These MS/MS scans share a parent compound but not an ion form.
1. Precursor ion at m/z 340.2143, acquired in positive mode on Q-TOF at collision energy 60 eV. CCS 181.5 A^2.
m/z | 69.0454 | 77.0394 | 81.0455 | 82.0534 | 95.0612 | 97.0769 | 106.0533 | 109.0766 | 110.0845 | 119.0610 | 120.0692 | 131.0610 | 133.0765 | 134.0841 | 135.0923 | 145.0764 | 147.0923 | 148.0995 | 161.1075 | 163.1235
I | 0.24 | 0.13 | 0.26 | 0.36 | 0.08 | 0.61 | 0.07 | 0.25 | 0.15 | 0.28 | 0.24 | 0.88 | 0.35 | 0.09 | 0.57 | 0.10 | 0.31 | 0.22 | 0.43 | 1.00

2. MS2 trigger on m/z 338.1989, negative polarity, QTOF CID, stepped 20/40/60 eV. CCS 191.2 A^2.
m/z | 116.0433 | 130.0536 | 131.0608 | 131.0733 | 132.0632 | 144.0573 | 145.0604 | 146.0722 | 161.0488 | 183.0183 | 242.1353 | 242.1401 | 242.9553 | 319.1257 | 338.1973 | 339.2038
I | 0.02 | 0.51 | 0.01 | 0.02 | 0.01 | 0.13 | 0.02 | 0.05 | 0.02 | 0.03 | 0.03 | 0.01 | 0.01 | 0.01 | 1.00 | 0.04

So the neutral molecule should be 339.2070 from 340.2143 as [M+H]+, 339.2062 from 338.1989 as [M-H]-.
1. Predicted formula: C19H25N5O
2. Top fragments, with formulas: from the [M+H]+ precursor, 163.1235 C10H15N2+, 161.1075 C10H13N2+, 135.0923 C8H11N2+, 131.0610 C8H7N2+, 97.0769 C5H9N2+
3. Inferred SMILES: CCn1ccnc1C(NCc1ccc2cn[nH]c2c1)C1CCOCC1
